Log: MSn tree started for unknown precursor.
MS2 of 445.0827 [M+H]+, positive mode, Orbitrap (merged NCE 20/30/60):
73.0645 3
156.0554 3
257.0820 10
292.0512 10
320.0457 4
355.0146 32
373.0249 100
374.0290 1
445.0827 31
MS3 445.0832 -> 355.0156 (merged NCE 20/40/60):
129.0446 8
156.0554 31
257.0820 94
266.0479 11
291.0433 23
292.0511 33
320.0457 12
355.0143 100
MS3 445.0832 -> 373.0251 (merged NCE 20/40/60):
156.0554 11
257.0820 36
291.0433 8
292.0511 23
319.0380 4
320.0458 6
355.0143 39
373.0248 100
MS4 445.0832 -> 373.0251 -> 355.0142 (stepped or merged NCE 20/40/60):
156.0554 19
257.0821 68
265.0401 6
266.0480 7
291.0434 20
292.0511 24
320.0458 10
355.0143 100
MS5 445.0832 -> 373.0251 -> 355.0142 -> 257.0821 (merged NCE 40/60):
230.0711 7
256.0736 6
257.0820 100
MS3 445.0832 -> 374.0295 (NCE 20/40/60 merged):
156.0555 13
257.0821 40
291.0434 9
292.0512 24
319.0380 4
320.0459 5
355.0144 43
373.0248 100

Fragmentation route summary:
C21H19Cl2N4O3+ -(C4H10O2)-> C17H9Cl2N4O+
C21H19Cl2N4O3+ -(C4H8O)-> C17H11Cl2N4O2+ -(H2O)-> C17H9Cl2N4O+ -(CCl2O)-> C16H9N4+
{"formula": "C21H18Cl2N4O3", "smiles": "c1c(Cl)cc(Cl)cc1-n1c(N)c(C(=O)OC(C)COC)c2nc3ccccc3nc21"}
